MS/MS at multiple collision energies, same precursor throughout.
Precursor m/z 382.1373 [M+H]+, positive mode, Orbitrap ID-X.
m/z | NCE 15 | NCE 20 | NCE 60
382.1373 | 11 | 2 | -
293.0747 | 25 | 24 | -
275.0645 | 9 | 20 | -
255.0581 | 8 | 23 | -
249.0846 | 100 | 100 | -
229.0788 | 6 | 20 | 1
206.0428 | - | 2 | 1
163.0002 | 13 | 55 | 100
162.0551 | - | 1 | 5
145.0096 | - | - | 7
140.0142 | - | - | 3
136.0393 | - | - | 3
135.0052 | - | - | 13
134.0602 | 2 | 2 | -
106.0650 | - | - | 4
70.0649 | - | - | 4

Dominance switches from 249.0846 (C10H12F3N2O2+) to 163.0002 (C6H2F3O2+) across the collision energy range.
What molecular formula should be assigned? C18H18F3N3O3. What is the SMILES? FC(F)(F)c1occc1C(=O)N1CCN(C(=O)Nc2ccc(C)cc2)CC1.
